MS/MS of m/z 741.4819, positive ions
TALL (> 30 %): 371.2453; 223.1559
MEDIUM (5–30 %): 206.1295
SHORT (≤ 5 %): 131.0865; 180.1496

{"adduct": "[2M+H]+", "formula": "C21H30N4O2", "rdbe": "9", "smiles": "CC(C)c1nc2c(n1C)CCN(C(=O)NC(CCCO)c1ccccc1)C2", "instrument": "Bruker timsTOF Pro 2", "collision_energy": "stepped 20/40/60 eV", "ccs": "266.4"}
